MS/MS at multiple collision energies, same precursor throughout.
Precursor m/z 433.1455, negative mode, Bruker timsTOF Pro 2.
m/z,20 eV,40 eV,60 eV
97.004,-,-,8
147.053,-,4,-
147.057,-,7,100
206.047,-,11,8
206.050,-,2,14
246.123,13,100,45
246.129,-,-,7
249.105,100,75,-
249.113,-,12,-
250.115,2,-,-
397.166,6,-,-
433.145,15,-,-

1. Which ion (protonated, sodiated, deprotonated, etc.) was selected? [M+Cl]-
2. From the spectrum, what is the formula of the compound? C21H23FN4O3
3. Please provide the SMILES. N(C(=O)NCc1ccc(F)cc1)C(CCC)C(=O)Nc1ccc2oc(C)nc2c1
